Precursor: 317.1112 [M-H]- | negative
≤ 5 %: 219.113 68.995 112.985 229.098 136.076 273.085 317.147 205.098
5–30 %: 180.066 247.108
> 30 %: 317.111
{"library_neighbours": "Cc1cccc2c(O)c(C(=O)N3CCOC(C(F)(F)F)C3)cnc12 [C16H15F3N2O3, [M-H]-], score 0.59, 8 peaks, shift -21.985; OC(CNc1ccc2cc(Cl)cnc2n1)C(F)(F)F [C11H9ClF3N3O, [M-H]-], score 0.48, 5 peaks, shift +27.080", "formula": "C14H17F3N2O3", "fragments": "247.108 C13H15N2O3-, 219.113 C12H15N2O2-, 68.995 CF3-", "groups": "amide; pyridine; morpholine; trifluoromethyl", "smiles": "CC(C)c1ccc(C(=O)N2CCOC(C(F)(F)F)C2)c(=O)[nH]1", "instrument": "Orbitrap ID-X", "collision_energy": "20% (normalized)"}
